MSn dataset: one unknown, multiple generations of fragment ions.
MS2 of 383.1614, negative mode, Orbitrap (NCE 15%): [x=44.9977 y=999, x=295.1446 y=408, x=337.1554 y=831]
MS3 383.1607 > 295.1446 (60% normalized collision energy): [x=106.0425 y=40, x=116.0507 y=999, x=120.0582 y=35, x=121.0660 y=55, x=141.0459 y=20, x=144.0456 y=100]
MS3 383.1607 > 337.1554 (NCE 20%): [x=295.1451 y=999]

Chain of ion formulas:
C21H23N2O5- -(C3H4O3)-> C18H19N2O2-
C21H23N2O5- -(CH2O2)-> C20H21N2O3-
1. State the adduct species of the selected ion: [M+HCOO]-
2. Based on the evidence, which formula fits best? C20H22N2O3
3. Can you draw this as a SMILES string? COc1cc(C)cc(CNC(=O)C2Cc3ccccc3N2C(C)=O)c1
